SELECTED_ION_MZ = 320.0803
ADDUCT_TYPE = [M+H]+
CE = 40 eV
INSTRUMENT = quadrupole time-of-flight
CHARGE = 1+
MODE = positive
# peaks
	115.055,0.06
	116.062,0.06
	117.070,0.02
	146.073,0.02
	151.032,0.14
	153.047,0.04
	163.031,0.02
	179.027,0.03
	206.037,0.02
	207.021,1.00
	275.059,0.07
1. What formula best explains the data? C15H14ClN3O3
2. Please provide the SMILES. CCc1nonc1NC(=O)c1oc2cc(C)c(Cl)cc2c1C
